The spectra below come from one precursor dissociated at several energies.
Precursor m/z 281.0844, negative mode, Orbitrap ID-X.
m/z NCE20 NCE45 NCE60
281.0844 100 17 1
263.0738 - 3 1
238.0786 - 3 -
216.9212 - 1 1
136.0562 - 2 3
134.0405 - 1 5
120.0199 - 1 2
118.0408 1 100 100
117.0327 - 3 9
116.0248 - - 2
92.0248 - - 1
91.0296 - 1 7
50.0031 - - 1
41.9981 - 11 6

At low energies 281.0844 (C15H10FN4O-) dominates the spectrum; 118.0408 (C6H4N3-) does so at high energies.
Adduct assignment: [M-H]-. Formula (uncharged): C15H11FN4O. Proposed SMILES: c1(F)ccc2c(c1)N(C(=O)c1ccnc3nc[nH]c13)CC2. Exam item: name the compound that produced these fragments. 6-fluoro-1-{3H-imidazo[4,5-b]pyridine-7-carbonyl}-2,3-dihydro-1H-indole.
